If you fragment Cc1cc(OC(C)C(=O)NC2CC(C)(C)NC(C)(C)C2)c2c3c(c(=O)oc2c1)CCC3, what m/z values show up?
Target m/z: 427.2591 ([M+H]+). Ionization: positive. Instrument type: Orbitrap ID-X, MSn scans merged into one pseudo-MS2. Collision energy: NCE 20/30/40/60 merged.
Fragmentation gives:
strong (>30%): 58.065 84.081 123.117 243.102 354.169 427.259
medium (5-30%): 41.039 81.070 110.096 215.070 217.086 271.096 288.123 410.232
weak (<5%): 79.054 95.085
